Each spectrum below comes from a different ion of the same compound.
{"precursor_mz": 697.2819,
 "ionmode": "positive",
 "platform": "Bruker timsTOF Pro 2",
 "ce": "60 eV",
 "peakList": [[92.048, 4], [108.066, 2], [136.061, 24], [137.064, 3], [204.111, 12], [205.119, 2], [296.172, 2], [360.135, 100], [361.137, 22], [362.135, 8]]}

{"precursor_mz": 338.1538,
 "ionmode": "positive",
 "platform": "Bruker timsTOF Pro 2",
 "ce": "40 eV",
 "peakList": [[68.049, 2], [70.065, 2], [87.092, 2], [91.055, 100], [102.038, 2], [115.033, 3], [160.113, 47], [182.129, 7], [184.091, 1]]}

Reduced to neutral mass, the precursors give 337.1463 from 697.2819 as [2M+Na]+, 337.1465 from 338.1538 as [M+H]+.
Formula	C16H23N3O3S
Fragments	from the [M+H]+ precursor, 182.129 C9H16N3O+; 91.055 C7H7+
Smiles	O=C(C1CCCN1S(=O)(=O)Cc1ccccc1)N1CCNCC1
